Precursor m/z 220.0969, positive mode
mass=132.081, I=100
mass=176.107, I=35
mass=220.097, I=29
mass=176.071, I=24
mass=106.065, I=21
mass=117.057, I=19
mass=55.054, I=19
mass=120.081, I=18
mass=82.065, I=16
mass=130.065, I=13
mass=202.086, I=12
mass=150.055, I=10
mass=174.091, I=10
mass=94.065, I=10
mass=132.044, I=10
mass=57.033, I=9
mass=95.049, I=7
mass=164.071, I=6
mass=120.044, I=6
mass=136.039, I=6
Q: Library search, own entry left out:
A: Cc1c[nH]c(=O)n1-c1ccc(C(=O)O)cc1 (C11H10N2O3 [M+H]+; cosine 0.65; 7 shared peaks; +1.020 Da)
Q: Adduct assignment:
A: [M+H]+
Q: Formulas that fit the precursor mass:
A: C12H13NO3 (+0.4 ppm), C10H15F2NS (+1.4 ppm), C7H14ClN5O (+4.3 ppm), C9H14FNO4 (-4.9 ppm)
Q: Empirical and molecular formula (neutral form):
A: C12H13NO3
Q: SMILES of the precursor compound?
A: O=C(O)c1ccc(N2CCCCC2=O)cc1
Q: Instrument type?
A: Orbitrap ID-X
Q: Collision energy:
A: 45% (normalized)
